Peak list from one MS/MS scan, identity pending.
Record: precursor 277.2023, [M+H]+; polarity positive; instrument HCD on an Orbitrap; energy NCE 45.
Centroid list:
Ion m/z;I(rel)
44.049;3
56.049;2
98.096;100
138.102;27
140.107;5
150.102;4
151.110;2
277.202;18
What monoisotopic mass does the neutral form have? 276.1950. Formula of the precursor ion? C15H25N4O+. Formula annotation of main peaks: 150.102 C8H12N3+; 140.107 C8H14NO+; 138.102 C7H12N3+; 98.096 C6H12N+. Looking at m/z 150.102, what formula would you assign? C8H12N3+. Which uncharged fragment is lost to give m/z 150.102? C7H13NO. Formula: C15H24N4O. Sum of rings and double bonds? 6. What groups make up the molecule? amide, piperidine, pyrimidine. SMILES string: CCc1nc(C)cc(NCC2CCN(C(C)=O)CC2)n1.
